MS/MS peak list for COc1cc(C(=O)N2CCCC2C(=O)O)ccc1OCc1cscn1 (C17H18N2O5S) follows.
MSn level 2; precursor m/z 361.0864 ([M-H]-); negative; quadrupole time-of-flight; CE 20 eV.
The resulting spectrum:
strong (30-100%): [361.086 264.088]
medium (5-30%): [219.090 218.082 220.097 204.066 150.032]
weak (0-5%): [302.073 220.043]
CCS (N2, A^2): 176.8
